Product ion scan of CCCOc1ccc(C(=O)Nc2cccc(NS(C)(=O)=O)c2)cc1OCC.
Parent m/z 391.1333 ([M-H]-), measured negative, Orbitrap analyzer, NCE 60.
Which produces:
(184.030,100.0) <C7H8N2O2S->
(240.053,31.7)
(63.962,29.8) <O2S->
(241.061,26.3)
(253.061,25.2)
(242.069,23.8)
(254.069,19.6)
(76.970,19.6) <CHO2S->
(225.066,15.0)
(226.074,12.7)
(109.029,11.8)
(133.040,11.6) <C7H5N2O->
(78.985,10.1) <CH3O2S->
(224.058,10.1)
(93.034,9.6)
(255.077,9.5)
